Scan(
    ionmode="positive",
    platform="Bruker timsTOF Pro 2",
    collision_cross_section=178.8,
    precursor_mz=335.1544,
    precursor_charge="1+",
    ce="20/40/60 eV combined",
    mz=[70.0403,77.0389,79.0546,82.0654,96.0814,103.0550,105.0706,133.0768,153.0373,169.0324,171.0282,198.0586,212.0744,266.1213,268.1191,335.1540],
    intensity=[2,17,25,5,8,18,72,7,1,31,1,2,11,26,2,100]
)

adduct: [M+H]+
precursor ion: C16H23N4O2S+
fragments: 266.1213 C14H20NO2S+, 212.0744 C10H14NO2S+, 169.0324 C8H9O2S+, 105.0706 C8H9+, 103.0550 C8H7+, 96.0814 C6H10N+, 79.0546 C6H7+, 77.0389 C6H5+
diagnostic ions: 77.0389 = phenyl
formula: C16H22N4O2S
rdbe: 8
smiles: CCc1ccc(S(=O)(=O)N2CCCC(Cn3cncn3)C2)cc1
name: 1-(4-ethylbenzenesulfonyl)-3-[(1H-1,2,4-triazol-1-yl)methyl]piperidine
